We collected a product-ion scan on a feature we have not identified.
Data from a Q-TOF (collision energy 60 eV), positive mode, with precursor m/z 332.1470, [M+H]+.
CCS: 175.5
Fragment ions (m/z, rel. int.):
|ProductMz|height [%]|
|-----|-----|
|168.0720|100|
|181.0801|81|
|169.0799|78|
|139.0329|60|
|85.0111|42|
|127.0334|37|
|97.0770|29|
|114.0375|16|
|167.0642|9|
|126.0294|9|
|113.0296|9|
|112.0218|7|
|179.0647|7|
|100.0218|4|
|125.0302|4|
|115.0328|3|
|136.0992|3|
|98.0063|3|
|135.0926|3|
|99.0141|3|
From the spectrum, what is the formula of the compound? C14H25N3O2S2
Structure, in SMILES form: CCC(C)CS(=O)(=O)NCCc1csc(N2CCCC2)n1
